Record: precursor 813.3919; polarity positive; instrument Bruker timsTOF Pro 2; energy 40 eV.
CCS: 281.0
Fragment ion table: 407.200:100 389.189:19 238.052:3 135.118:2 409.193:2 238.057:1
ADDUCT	[2M+H]+
NEUTRAL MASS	406.1926
FORMULA	C21H30N2O4S
FRAGMENTS	407.200 C21H31N2O4S+, 389.189 C21H29N2O3S+
GROUPS	amide; sulfonamide; benzene ring
SMILES	S(=O)(=O)(NC1CC1)c1ccc(C)c(C(=O)NCC2CCC3(CCCCC3)O2)c1
NAME	5-(cyclopropylsulfamoyl)-2-methyl-N-({1-oxaspiro[4.5]decan-2-yl}methyl)benzamide
